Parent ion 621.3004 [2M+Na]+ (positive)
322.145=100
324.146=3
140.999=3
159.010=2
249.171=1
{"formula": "C15H25NO3S", "smiles": "C=CCCC(=O)N(C1CCCCC1)C1CCS(=O)(=O)C1", "instrument": "Bruker timsTOF Pro 2", "collision_energy": "60 eV", "ccs": "251.1"}
